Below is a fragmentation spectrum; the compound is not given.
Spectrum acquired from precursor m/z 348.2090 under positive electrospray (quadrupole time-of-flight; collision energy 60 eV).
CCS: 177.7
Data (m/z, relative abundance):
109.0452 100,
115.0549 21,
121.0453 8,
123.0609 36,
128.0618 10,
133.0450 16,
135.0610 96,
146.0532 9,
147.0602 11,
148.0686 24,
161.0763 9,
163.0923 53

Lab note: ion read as [M+H]+, so M = 348.2090 - 1.0073 = 347.2017 Da.
Mass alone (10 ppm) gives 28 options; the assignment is C19H26FN3O2, error +2.4 ppm, RDBE 8.
Candidate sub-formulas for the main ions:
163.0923 C11H12F+, loss of C8H15N3O2
148.0686 C10H9F+, loss of C9H18N3O2
135.0610 C9H8F+, loss of C10H19N3O2
123.0609 C8H8F+, loss of C11H19N3O2
109.0452 C7H6F+, loss of C12H21N3O2; fluorobenzyl
The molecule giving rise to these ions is CC(=O)N1CCN(C(=O)CN2CC(C)CC2c2ccccc2F)CC1 (C19H26FN3O2).
